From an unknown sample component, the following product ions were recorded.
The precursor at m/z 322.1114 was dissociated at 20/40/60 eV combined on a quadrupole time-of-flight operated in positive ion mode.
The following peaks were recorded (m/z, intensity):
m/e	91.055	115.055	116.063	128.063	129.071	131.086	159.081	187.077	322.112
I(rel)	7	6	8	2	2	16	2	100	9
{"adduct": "[M+H]+", "formula": "C16H19NO4S", "groups": "amide, benzene ring, furan", "smiles": "Cc1ccc(C)c2c(C)c(C(=O)N3CC(S(C)(=O)=O)C3)oc12"}
